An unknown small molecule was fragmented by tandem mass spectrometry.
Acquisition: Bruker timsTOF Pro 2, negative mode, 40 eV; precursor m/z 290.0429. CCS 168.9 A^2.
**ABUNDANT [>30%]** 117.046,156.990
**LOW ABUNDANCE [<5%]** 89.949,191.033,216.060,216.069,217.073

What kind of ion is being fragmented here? [M-H]-. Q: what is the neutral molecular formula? C13H13N3OS2. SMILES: O=C(CSc1nnc(C2CC2)s1)Nc1ccccc1. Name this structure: 2-[(5-cyclopropyl-1,3,4-thiadiazol-2-yl)sulfanyl]-N-phenylacetamide.
